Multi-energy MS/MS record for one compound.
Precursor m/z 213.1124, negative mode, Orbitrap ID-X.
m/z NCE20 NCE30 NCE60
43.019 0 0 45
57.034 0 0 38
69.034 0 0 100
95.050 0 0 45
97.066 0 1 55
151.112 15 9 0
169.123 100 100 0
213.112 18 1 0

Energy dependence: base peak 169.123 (C10H17O2-) at low CE -> 69.034 (C4H5O-) at high CE.
Adduct	[M-H]-
Fragments	169.123 C10H17O2-, 151.112 C10H15O-, 97.066 C6H9O-, 95.050 C6H7O-, 69.034 C4H5O-, 57.034 C3H5O-, 43.019 C2H3O-
Formula	C11H18O4
Smiles	O=C(O)C=CCCCCCCCC(=O)O
Name	(E)-2-Undecenedioic acid
